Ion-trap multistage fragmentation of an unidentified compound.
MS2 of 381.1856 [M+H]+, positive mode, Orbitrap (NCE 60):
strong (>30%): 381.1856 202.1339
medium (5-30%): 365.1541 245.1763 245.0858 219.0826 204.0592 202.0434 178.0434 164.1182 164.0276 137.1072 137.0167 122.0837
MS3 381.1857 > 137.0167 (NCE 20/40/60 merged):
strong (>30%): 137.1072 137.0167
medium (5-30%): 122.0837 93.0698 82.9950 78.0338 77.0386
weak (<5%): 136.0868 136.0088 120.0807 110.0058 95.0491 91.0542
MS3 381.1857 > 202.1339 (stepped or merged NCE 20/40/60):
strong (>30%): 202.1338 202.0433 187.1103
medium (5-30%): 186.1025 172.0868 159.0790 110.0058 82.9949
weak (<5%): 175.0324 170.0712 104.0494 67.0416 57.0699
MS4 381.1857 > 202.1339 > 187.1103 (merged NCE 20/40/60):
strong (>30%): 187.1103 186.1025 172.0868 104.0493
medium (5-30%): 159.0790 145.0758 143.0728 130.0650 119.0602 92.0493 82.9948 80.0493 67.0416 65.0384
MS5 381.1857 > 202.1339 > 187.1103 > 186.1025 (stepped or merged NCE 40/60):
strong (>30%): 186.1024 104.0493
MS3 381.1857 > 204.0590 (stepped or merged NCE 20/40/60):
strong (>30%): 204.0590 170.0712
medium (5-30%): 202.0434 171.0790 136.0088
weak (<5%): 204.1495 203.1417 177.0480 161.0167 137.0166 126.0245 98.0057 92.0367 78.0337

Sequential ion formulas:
C20H25N6S+ -(C14H20N4)-> C6H5N2S+
C20H25N6S+ -(C8H9N3S)-> C12H16N3+ -(CH3)-> C11H13N3+ -(H)-> C11H12N3+
C20H25N6S+ -(C10H15N3)-> C10H10N3S+
What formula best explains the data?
C20H24N6S
Putative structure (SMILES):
CC(C)(C)c1ccc(N2CC3CN(c4nc5cnccc5s4)CC3C2)nn1
